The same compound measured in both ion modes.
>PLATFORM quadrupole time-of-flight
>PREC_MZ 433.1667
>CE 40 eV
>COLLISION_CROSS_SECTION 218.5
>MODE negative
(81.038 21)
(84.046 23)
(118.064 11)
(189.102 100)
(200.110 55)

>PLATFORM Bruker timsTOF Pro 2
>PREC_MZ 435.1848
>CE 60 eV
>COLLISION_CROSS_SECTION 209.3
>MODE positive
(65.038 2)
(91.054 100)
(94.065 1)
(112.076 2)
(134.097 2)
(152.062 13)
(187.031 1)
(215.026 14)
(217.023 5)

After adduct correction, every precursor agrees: 434.1740 from 433.1667 as [M-H]-; 434.1775 from 435.1848 as [M+H]+.
Best-fit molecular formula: C26H27ClN2O2
Key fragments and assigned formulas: from the [M-H]- precursor, 189.102 C11H13N2O-, 84.046 C4H6NO-
Any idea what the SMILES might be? O=C(NC1CCN(Cc2ccccc2)CC1CO)c1cc(-c2ccccc2)ccc1Cl
